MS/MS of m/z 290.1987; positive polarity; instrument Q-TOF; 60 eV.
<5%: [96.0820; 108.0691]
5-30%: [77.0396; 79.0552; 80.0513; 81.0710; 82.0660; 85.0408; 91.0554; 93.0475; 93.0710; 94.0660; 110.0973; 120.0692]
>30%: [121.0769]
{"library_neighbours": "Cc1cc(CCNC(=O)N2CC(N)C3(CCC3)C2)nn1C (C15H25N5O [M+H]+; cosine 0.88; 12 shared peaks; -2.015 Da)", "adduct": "[M+H]+", "neutral_mass": "289.1903", "candidate_formulas": "C12H24FN5O2 (+0.1 ppm), C13H28N3O2P (-1.7 ppm), C14H28ClN3O (-2.3 ppm), C15H23N5O (+4.0 ppm); 8 CHNOPSFCl formulas within 10 ppm", "formula": "C15H23N5O", "fragments": "121.0769 C7H9N2+, 91.0554 C7H7+, 85.0408 C3H5N2O+, 81.0710 C6H9+, 77.0396 C6H5+", "smiles": "Cc1cnc(CCNC(=O)N2CC(N)C3(CCC3)C2)cn1", "name": "8-amino-N-[2-(5-methylpyrazin-2-yl)ethyl]-6-azaspiro[3.4]octane-6-carboxamide"}
